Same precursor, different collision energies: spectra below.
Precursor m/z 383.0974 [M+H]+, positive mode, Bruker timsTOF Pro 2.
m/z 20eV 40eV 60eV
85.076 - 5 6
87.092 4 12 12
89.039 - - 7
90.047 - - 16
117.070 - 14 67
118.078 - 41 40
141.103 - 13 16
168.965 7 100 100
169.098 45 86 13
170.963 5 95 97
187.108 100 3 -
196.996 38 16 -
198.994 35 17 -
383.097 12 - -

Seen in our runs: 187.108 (C8H15N2O3+) tops the low-energy scan, 168.965 (C7H6Br+) tops the high-energy scan.
Candidate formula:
C17H23BrN2O3
Structure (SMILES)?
CCC(c1ccc(Br)cc1)N1CCN(C(=O)CCC(=O)O)CC1
